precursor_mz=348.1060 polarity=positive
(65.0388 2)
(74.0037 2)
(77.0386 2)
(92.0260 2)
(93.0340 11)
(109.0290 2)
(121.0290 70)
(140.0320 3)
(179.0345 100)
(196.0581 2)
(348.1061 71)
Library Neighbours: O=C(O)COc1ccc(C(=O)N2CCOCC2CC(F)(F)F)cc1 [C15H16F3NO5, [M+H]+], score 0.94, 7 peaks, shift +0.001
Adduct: [M+H]+
Formula: C15H16F3NO5
Precursor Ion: C15H17F3NO5+
Fragments: 121.0290 C7H5O2+, 93.0340 C6H5O+
Name: 2-{4-[2-methyl-6-(trifluoromethyl)morpholine-4-carbonyl]phenoxy}acetic acid
Smiles: CC1CN(C(=O)c2ccc(OCC(=O)O)cc2)CC(C(F)(F)F)O1
Instrument: Bruker timsTOF Pro 2
Collision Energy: stepped 20/40/60 eV
Ccs: 174.5
